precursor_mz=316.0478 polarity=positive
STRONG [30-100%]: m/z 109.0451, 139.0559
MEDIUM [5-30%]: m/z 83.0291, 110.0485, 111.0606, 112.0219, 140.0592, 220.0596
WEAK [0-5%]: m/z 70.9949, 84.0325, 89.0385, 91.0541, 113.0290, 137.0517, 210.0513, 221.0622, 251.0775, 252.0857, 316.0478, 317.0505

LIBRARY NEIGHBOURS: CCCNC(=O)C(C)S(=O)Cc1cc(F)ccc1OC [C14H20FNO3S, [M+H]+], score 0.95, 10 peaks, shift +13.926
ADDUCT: [M+H]+
NEUTRAL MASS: 315.0399
CANDIDATE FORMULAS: C13H14FNO3S2 (+1.9 ppm), C8H15ClF4NO3P (-2.8 ppm), C15H13Cl2F2N (+3.8 ppm), C10H12F3NO5S (+5.4 ppm), C14H15Cl2NO3 (-7.5 ppm); 69 CHNOPSFCl formulas within 10 ppm
FORMULA: C13H14FNO3S2
PRECURSOR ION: C13H15FNO3S2+
FRAGMENTS: 139.0559 C8H8FO+, 112.0219 C5H6NS+, 111.0606 C7H8F+, 109.0451 C7H6F+, 83.0291 C5H4F+
RDBE: 7
SMILES: COc1ccc(F)cc1CS(=O)(=O)Cc1csc(C)n1
INSTRUMENT: Bruker timsTOF Pro 2
COLLISION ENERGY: stepped 20/40/60 eV
CCS: 163.2
